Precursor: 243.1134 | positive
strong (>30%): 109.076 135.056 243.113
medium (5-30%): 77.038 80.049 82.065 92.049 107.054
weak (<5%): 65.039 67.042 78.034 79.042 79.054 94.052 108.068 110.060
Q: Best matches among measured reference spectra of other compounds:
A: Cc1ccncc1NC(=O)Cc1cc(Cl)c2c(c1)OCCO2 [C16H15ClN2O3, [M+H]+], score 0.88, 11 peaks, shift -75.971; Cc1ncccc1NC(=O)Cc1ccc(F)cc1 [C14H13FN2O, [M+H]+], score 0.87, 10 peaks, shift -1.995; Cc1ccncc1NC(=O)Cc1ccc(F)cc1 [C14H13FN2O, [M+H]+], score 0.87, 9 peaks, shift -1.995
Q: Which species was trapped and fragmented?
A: [M+H]+
Q: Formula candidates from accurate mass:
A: C14H14N2O2 (+2.5 ppm), C12H19O3P (-4.4 ppm), C13H19ClO2 (-5.1 ppm), C6H18N4O4S (+5.2 ppm), C8H16F2N2O4 (-7.0 ppm); 17 CHNOPSFCl formulas within 10 ppm
Q: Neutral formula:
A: C14H14N2O2
Q: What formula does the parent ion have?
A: C14H15N2O2+
Q: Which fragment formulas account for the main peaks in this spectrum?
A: 135.056 C7H7N2O+; 109.076 C6H9N2+; 92.049 C6H6N+; 80.049 C5H6N+; 77.038 C6H5+
Q: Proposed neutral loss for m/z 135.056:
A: C7H8O
Q: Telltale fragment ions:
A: 77.038 = phenyl
Q: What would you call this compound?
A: 2-(3-hydroxyphenyl)-N-(4-methylpyridin-3-yl)acetamide
Q: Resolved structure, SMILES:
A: Cc1ccncc1NC(=O)Cc1cccc(O)c1
Q: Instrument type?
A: Bruker timsTOF Pro 2
Q: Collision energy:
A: stepped 20/40/60 eV
Q: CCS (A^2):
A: 156.5
